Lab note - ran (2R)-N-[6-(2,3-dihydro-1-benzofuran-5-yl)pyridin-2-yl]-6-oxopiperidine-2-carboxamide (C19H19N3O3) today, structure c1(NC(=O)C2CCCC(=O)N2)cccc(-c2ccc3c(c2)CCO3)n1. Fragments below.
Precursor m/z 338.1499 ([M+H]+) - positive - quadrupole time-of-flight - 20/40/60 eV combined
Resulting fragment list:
BEGIN PEAKS
98.060  18 "C5H8NO+"
141.070  5
167.074  4 "C12H9N+"
168.081  4 "C12H10N+"
196.076  16 "C13H10NO+"
198.079  8 "C12H10N2O+"
213.103  89 "C13H13N2O+"
239.082  4 "C14H11N2O2+"
239.118  6 "C15H15N2O+"
251.118  6 "C16H15N2O+"
293.128  8 "C18H17N2O2+"
338.151  100 "C19H20N3O3+"
END PEAKS
CCS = 186.5
